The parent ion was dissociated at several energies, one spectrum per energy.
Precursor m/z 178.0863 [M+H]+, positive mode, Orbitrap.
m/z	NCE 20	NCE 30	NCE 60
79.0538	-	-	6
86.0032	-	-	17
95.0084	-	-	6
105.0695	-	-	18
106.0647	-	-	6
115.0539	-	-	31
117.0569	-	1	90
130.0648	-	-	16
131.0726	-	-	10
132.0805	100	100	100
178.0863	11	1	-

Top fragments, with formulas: 132.0805 C9H10N+; 130.0648 C9H8N+; 117.0569 C8H7N+; 115.0539 C9H7+; 105.0695 C8H9+. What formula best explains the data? C10H11NO2. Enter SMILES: O=C(O)C1CCNc2ccccc21.
